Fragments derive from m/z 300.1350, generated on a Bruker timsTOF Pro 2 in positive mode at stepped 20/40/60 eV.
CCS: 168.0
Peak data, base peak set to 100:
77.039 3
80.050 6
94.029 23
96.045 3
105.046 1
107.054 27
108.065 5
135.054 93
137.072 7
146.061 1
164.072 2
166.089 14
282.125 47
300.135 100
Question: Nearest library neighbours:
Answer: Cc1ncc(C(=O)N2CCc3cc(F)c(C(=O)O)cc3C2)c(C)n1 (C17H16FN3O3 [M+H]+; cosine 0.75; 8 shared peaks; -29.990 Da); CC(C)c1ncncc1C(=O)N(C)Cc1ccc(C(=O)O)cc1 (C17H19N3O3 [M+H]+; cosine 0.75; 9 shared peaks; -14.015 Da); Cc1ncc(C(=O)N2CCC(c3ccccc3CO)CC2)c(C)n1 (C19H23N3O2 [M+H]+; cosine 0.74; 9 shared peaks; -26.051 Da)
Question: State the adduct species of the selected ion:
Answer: [M+H]+
Question: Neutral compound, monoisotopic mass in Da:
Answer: 299.1270
Question: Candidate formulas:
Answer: C16H17N3O3 (+2.4 ppm), C13H24ClF2NS (-2.9 ppm), C10H19F2N3O5 (-5.2 ppm), C9H14FN9O2 (+7.6 ppm), C16H20ClF2N (+8.3 ppm); 31 CHNOPSFCl formulas within 10 ppm
Question: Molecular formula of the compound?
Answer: C16H17N3O3
Question: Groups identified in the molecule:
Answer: carboxylic acid; amide; benzene ring; pyrimidine
Question: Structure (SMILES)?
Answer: Cc1ncc(C(=O)N(C)Cc2ccc(C(=O)O)cc2)c(C)n1
